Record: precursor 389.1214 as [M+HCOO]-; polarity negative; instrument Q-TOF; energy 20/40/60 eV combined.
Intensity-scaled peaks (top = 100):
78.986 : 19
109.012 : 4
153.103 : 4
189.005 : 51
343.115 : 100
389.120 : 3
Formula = C15H24N2O3S2
Smiles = Cc1sc(C(=O)N2CCCC(C)C2CN)cc1CS(C)(=O)=O
